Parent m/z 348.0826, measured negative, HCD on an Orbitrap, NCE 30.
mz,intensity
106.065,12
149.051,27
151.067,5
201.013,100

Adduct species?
[M-H]-
Monoisotopic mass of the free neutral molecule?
349.0896
What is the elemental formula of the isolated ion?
C16H15FN3O3S-
What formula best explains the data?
C16H16FN3O3S
How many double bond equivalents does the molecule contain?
10
Anyone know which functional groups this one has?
amide; aniline nitrogen; sulfonamide; benzene ring; aryl fluoride
Elucidated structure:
Cc1ccccc1NC(=O)CN1c2cc(F)ccc2N(C)S1(=O)=O
